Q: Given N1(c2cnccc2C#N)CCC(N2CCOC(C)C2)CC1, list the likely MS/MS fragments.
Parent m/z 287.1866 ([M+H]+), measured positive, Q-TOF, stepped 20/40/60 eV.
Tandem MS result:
103.0299:5[C6H3N2+] 130.0419:8[C7H4N3+] 132.0575:8[C7H6N3+] 158.0728:5[C9H8N3+] 169.0769:9[C11H9N2+] 170.0739:5[C10H8N3+] 186.1036:71[C11H12N3+] 287.1874:100[C16H23N4O+]
